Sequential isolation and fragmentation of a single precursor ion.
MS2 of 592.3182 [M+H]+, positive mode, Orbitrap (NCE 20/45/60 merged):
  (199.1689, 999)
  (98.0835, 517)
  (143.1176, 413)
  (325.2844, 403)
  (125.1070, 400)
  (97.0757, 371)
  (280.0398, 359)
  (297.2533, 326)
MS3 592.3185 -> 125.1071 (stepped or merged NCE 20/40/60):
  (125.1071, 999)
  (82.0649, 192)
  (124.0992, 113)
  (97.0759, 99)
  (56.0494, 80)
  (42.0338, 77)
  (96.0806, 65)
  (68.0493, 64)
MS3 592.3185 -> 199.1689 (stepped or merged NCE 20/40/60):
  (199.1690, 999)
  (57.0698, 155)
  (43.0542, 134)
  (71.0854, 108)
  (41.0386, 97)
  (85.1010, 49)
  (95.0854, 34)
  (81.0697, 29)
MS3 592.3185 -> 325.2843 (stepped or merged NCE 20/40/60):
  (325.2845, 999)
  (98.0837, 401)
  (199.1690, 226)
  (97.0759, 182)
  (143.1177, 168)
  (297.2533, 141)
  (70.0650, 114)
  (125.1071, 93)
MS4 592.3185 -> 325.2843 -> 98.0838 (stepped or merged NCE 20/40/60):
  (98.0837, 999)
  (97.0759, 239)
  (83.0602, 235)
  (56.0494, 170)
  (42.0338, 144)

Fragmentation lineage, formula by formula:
C32H45F3N3O2S+ -(C25H32F3NO2S)-> C7H13N2+
C32H45F3N3O2S+ -(C20H22F3N3S)-> C12H23O2+
C32H45F3N3O2S+ -(C13H8F3NS)-> C19H37N2O2+ -(C14H27O2)-> C5H10N2+
Based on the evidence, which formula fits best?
C32H44F3N3O2S
Class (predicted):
Benzothiazines / Phenothiazines
Assigned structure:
CCCCCCCCCC(=O)OCCN1CCN(CCCN2c3ccccc3Sc3ccc(C(F)(F)F)cc32)CC1
Compound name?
Fluphenazine decanoate
